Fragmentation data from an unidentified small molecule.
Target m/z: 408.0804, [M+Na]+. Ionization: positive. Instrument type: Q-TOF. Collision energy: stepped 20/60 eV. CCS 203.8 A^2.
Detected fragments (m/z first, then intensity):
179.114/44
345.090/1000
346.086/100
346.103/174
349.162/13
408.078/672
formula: C19H19N3O2S2
smiles: C(c1cccc(C(=O)Nc2nnc(-c3ccc(C)cc3C)s2)c1)S(C)=O
